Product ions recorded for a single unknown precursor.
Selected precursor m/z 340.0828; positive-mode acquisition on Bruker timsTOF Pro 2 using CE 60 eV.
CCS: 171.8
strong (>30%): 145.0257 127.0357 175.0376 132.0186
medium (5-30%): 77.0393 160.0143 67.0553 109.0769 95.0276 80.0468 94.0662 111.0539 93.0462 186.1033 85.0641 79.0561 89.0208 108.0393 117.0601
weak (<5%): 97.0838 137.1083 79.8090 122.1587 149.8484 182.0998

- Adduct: [M+H]+
- Predicted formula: C13H16F3NO4S
- Putative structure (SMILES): O=S(=O)(NC1CCCOC1)c1cc(OC)cc(C(F)(F)F)c1
